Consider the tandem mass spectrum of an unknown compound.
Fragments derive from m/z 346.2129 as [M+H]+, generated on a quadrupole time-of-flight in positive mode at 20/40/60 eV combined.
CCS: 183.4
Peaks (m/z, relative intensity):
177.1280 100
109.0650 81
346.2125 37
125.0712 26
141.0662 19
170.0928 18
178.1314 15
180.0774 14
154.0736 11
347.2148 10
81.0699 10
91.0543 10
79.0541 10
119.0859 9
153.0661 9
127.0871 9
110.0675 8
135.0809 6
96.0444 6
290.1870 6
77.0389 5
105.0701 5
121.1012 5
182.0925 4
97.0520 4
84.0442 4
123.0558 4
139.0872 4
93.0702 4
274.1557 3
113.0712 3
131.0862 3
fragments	177.1280 C12H17O+, 125.0712 C6H9N2O+, 109.0650 C7H9O+
formula	C19H27N3O3
groups	tertiary amine, furan, pyrimidine
smiles	CCc1ccc(C2CCCCCN2Cc2cc(=O)n(C)c(=O)n2C)o1
name	6-{[2-(5-ethylfuran-2-yl)azepan-1-yl]methyl}-1,3-dimethyl-1,2,3,4-tetrahydropyrimidine-2,4-dione
